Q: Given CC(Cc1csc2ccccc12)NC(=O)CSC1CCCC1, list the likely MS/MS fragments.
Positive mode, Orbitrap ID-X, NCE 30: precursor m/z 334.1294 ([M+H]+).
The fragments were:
44.0493:20[C2H6N+] 92.0161:23[C2H6NOS+] 118.0318:8[C4H8NOS+] 147.0262:8[C9H7S+] 160.0790:3[C7H14NOS+] 175.0577:100[C11H11S+] 186.0947:3[C9H16NOS+]
